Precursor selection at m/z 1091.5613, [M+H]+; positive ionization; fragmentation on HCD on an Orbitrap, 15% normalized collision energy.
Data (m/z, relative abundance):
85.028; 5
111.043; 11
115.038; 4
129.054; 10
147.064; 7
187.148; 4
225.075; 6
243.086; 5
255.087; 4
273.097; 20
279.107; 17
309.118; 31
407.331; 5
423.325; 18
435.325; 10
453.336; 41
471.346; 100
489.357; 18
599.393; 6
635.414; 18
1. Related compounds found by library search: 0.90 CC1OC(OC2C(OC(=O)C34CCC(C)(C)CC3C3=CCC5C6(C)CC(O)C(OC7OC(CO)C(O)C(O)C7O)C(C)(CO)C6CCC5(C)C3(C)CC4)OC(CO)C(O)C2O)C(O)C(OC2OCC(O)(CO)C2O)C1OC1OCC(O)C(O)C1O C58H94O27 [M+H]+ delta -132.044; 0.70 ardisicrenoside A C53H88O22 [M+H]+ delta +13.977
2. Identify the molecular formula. C53H86O23
3. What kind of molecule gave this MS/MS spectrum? Lipids and lipid-like molecules / Prenol lipids
4. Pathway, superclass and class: Terpenoids; Triterpenoids; Oleanane triterpenoids
5. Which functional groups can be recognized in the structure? ester; alcohol; glycoside
6. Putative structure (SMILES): CC1OC(OC2C(OC(=O)C34CCC(C)(C)CC3C3=CCC5C6(C)CC(O)C(OC7OC(CO)C(O)C(O)C7O)C(C)(CO)C6CCC5(C)C3(C)CC4)OC(CO)C(O)C2O)C(O)C(O)C1OC1OCC(O)C(O)C1O
7. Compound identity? Polygalasaponin F
8. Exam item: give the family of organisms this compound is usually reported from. Polygalaceae
